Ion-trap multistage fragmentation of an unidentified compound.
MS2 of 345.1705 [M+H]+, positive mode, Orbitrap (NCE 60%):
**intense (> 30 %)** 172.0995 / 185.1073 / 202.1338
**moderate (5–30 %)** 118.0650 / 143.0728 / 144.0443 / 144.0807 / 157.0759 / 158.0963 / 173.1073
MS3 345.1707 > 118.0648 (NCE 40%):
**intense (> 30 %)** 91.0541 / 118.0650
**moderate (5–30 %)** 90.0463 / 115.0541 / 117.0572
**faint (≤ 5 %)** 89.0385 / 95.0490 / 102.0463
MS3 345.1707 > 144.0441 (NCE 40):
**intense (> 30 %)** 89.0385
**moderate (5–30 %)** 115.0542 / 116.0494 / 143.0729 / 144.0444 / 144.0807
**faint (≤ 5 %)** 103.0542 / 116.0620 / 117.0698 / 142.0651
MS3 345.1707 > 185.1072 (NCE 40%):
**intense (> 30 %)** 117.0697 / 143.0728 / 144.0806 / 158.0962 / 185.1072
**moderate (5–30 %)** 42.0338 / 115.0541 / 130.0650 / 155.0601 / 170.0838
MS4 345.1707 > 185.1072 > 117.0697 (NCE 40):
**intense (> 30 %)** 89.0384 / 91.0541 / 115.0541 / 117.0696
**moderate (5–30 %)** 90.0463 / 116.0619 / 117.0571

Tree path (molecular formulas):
C21H21N4O+ -(C13H13N3O)-> C8H8N+
C21H21N4O+ -(C12H15N3)-> C9H6NO+
C21H21N4O+ -(C9H8N2O)-> C12H13N2+
formula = C21H20N4O
smiles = Cn1nccc1-c1ccc(CCNC(=O)c2cc3ccccc3[nH]2)cc1
